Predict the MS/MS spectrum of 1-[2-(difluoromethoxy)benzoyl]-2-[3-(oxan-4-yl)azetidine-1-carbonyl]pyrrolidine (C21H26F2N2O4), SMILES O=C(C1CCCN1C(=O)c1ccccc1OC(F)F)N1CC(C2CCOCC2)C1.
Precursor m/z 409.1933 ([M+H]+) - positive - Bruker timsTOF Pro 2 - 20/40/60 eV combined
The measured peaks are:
# intense [> 30 %]
171.025 [C8H5F2O2+]
# moderate [5–30 %]
121.029 [C7H5O2+] / 123.037 / 240.083 [C12H12F2NO2+] / 240.090 / 260.121 / 409.194 [C21H27F2N2O4+]
CCS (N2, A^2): 202.0
